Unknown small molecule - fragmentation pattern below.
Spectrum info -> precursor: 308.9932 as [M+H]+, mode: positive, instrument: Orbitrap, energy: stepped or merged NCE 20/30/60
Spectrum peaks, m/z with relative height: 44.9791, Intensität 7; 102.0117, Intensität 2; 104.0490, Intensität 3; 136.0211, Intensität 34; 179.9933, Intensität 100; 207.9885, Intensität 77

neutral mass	307.9860
precursor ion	C11H9N4OS3+
formula	C11H8N4OS3
smiles	O=C(CSc1nc2ccccc2s1)Nc1nncs1
